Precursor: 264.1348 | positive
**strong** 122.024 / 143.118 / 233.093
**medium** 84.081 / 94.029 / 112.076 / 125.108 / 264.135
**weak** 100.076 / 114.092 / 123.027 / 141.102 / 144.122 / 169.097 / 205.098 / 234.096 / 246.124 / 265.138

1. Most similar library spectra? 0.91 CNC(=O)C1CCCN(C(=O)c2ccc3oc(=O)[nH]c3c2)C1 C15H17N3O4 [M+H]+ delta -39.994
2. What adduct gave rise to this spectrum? [M+H]+
3. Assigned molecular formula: C13H17N3O3
4. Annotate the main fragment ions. 233.093 C12H13N2O3+; 143.118 C7H15N2O+; 122.024 C6H4NO2+; 94.029 C5H4NO+; 84.081 C5H10N+
5. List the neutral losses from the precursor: CH5N (methylamine) to 233.093
6. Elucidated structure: C(=O)(NC)C1CCCN(C(=O)c2ccc(O)nc2)C1
7. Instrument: Bruker timsTOF Pro 2
8. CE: 20/40/60 eV combined
9. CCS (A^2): 157.8
